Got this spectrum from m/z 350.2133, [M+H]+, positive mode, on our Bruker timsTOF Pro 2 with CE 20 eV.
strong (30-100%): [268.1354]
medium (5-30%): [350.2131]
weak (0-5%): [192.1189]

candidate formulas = C13H28FN7OS (0.0 ppm), C20H28FNO3 (+2.0 ppm), C10H26F3N7O3 (+3.2 ppm), C23H27NO2 (+5.3 ppm), C17H32FNO3S (-7.6 ppm); 23 CHNOPSFCl formulas within 10 ppm
formula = C20H28FNO3
fragments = 268.1354 C14H19FNO3+
groups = amide, alcohol, benzene ring, pyrrolidine, aryl fluoride
smiles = O=C(COC1CCCCC1)N1CCC(CO)(Cc2ccc(F)cc2)C1
